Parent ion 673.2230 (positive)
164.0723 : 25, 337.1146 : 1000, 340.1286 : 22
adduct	[2M+H]+
formula	C12H18F2N4O3S
smiles	CC1CN(C(=O)Nc2cnn(CC(F)F)c2)CCS(=O)(=O)C1
instrument	Bruker timsTOF Pro 2
collision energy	20 eV
ccs	235.2
